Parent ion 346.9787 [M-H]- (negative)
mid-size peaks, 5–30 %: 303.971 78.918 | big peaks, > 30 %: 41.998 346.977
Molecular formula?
C13H9BrN4O3
Formula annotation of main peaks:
303.971 C12H7BrN3O2-; 78.918 Br-; 41.998 CNO-
Structure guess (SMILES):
O=C1CN(N=Cc2ncc(-c3ccc(Br)cc3)o2)C(=O)N1
Name:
Azumolene
Instrument:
Orbitrap ID-X
CE:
NCE 20/30/60 merged
